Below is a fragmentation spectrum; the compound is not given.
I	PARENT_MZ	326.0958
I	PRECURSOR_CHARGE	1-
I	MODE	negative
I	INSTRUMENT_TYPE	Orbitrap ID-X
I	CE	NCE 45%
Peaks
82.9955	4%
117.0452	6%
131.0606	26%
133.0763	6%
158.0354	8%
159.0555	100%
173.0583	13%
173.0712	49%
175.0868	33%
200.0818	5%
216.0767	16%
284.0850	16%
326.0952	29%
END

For [M-H]- the neutral molecule weighs 326.0958 + 1.0073 = 327.1031.
Taking C17H17N3O2S from the 30 candidates at 5 ppm (-3.3 ppm error, RDBE 11).
What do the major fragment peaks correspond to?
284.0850 C15H14N3OS-, loss of ketene (C2H2O)
216.0767 C11H10N3O2-, loss of C6H6S
175.0868 C10H11N2O-, loss of C7H5NOS
173.0712 C10H9N2O-, loss of C7H7NOS
173.0583 C9H7N3O-, loss of C8H9OS
159.0555 C9H7N2O-, loss of C8H9NOS
133.0763 C8H9N2-, loss of C9H7NO2S
131.0606 C8H7N2-, loss of C9H9NO2S
117.0452 C7H5N2-, loss of C10H11NO2S
Final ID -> CC(=O)Nc1ccc(C2=NN(C(C)=O)C(c3cccs3)C2)cc1 | C17H17N3O2S
